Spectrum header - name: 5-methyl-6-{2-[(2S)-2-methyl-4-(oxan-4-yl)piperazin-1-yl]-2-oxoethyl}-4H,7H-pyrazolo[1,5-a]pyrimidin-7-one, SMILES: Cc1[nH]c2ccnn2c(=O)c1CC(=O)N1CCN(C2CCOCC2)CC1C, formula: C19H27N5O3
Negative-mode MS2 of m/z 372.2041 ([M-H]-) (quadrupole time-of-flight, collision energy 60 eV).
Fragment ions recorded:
W (0-5%) at m/z 187.0396 117.0459 90.0354.
M (5-30%) at m/z 188.0461 [C9H6N3O2-] 132.0569 [C7H6N3-] 132.0455 131.0378 106.0406 [C5H4N3-].
S (30-100%) at m/z 160.0520 [C8H6N3O-].
Ion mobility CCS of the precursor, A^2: 190.4
